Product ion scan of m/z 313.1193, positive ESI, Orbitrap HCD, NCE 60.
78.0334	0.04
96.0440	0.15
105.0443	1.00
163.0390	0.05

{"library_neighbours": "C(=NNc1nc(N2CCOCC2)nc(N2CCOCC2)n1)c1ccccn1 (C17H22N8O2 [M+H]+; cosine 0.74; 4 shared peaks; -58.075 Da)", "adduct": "[M+H]+", "candidate_formulas": "C14H17FN2O5 (-0.4 ppm), C18H12N6 (-1.0 ppm), C20H15F3 (-1.8 ppm), C14H23ClF2OS (-1.9 ppm); 23 CHNOPSFCl formulas within 5 ppm", "formula": "C18H12N6", "precursor_ion": "C18H13N6+", "class": "Organoheterocyclic compounds > Pyridines and derivatives", "smiles": "c1ccc(-c2nc(-c3ccccn3)nc(-c3ccccn3)n2)nc1"}
